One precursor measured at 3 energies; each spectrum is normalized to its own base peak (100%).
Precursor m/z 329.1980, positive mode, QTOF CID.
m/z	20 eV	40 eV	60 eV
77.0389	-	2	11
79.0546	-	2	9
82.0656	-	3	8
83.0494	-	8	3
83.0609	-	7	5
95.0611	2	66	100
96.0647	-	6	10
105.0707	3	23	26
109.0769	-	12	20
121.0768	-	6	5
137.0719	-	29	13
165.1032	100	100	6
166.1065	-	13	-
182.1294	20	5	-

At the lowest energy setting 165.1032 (C9H13N2O+) is the base peak; at the highest, 95.0611 (C5H7N2+) is.
Q: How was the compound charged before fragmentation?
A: [M+H]+
Q: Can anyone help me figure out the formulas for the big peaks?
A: 182.1294 C9H16N3O+; 165.1032 C9H13N2O+; 137.0719 C7H9N2O+; 109.0769 C6H9N2+; 105.0707 C8H9+; 95.0611 C5H7N2+; 77.0389 C6H5+
Q: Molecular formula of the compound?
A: C18H24N4O2
Q: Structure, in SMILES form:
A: Cc1cccc(CNC(=O)NC2CCCOC2c2cnn(C)c2)c1
